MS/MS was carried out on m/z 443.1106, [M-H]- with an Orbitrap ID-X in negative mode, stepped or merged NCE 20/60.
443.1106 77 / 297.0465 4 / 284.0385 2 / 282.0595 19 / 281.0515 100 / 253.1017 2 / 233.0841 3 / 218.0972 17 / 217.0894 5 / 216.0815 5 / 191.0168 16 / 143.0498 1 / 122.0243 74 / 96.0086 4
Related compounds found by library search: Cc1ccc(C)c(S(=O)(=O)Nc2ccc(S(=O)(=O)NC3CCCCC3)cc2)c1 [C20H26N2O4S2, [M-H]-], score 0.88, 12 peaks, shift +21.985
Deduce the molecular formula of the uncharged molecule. C22H24N2O4S2
Interpreted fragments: 282.0595 C16H12NO2S-, 281.0515 C16H11NO2S-
Functional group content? aniline nitrogen, sulfonamide, benzene ring
Can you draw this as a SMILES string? O=S(=O)(Nc1ccc(S(=O)(=O)NC2CCCCC2)cc1)c1ccc2ccccc2c1
